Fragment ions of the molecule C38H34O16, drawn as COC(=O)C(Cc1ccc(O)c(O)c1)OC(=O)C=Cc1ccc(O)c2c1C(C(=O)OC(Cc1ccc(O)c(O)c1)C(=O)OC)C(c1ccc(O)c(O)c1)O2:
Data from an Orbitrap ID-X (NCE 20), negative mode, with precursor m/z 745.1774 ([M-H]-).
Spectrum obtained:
strong (>30%): 533.1085 [C28H21O11-]
medium (5-30%): 321.0396 [C18H9O6-] 339.0502 [C18H11O7-] 507.1280 [C27H23O10-] 745.1792 [C38H33O16-]
